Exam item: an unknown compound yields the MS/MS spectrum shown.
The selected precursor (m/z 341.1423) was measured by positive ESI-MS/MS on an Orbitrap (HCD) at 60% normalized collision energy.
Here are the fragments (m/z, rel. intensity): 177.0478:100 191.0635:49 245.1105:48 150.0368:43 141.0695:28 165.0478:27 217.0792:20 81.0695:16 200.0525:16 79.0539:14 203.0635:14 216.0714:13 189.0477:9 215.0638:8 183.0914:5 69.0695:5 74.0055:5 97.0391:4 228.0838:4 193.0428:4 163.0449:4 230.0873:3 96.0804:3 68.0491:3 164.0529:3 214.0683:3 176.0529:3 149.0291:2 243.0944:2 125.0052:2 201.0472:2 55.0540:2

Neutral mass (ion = [M+H]+): 341.1423 - 1.0073 = 340.1350 Da.
Elemental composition C18H20N4OS (-2.2 ppm, RDBE 11), picked from 31 formulas within 5 ppm.
Main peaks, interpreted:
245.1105 C14H17N2S+, loss of C4H4N2O
217.0792 C12H13N2S+, loss of C6H8N2O
200.0525 C12H10NS+, loss of C6H11N3O
191.0635 C10H11N2S+, loss of C8H10N2O
177.0478 C9H9N2S+, loss of C9H12N2O
165.0478 C8H9N2S+, loss of C10H12N2O
150.0368 C8H8NS+, loss of C10H13N3O
81.0695 C6H9+, loss of C12H12N4OS
79.0539 C6H7+, loss of C12H14N4OS
Confirmed: Cc1ccc2nc(N3CCC(COc4cnccn4)CC3)sc2c1 (C18H20N4OS).
